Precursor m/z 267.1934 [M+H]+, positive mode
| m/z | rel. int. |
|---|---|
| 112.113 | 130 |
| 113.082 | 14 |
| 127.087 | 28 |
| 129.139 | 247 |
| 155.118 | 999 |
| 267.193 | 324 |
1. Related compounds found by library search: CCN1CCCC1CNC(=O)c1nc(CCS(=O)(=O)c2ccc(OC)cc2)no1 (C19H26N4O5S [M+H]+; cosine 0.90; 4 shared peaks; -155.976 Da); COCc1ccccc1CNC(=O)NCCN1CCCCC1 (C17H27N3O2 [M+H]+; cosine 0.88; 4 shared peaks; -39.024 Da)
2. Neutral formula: C12H22N6O
3. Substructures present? tertiary amine, urea, pyrrolidine
4. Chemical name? 3-[(1-ethylpyrrolidin-2-yl)methyl]-1-[(1-methyl-1H-1,2,4-triazol-3-yl)methyl]urea
5. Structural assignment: CCN1CCCC1CNC(=O)NCc1ncn(C)n1
6. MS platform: Bruker timsTOF Pro 2
7. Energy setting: 20 eV
8. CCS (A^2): 161.9
